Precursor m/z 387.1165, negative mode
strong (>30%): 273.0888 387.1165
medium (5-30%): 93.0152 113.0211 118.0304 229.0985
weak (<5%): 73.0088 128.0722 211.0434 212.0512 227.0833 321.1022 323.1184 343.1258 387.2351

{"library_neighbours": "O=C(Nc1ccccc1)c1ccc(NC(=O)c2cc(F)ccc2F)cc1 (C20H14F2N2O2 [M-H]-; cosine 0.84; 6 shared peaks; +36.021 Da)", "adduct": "[M-H]-", "formula": "C20H18F2N2O4", "fragments": "273.0888 C14H13N2O4-, 229.0985 C13H13N2O2-, 113.0211 C6H3F2-, 93.0152 C6H2F-", "smiles": "O=C(Nc1ccc(C(=O)N2CCC(C(=O)O)CC2)cc1)c1cc(F)ccc1F", "instrument": "Bruker timsTOF Pro 2", "collision_energy": "stepped 20/40/60 eV", "ccs": "200.5"}
